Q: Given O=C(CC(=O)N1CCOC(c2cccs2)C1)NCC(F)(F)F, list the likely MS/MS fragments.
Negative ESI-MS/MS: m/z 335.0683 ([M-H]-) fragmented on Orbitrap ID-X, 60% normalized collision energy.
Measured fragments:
S, over 30%:
59.0133 / 68.9952 / 82.9956 / 84.0450 / 122.0218 / 125.0061
M, 5 to 30%:
41.0028 / 52.0188 / 61.9878 / 66.0344 / 97.0112 / 102.0156 / 138.0377
W, up to 5%:
75.0047 / 75.9999 / 96.0034 / 100.0399 / 106.9956 / 108.0451 / 136.0220
